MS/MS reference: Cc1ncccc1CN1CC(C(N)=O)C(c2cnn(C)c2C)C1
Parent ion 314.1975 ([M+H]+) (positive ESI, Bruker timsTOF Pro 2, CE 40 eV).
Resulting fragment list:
77.039:6[C6H5+] 79.055:6 93.058:12[C6H7N+] 106.066:100[C7H8N+] 108.081:44[C7H10N+] 109.078:16[C6H9N2+] 138.103:4[C7H12N3+] 150.103:6[C8H12N3+] 162.103:4[C9H12N3+] 163.087:6[C9H11N2O+] 180.114:4[C9H14N3O+] 209.141:4[C10H17N4O+]
